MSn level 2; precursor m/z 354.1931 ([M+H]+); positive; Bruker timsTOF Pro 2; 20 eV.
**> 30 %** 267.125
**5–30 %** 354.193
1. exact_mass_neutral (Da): 353.1852
2. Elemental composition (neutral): C19H23N5O2
3. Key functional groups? tertiary amine, benzene ring, morpholine, pyrimidine
4. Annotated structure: Cc1ccc(C(CNc2ncnc3onc(C)c23)N2CCOCC2)cc1
